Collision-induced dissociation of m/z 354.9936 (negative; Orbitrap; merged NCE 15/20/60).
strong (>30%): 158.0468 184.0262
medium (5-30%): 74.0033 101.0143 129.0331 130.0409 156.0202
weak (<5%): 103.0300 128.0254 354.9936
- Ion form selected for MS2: [M-H]-
- MolecularFormula: C14H9BrN6O
- Identify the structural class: N-phenylureas
- Please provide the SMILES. C(=O)(Nc1ccccc1Br)Nc1ccc(C#N)c2n[nH]nc12
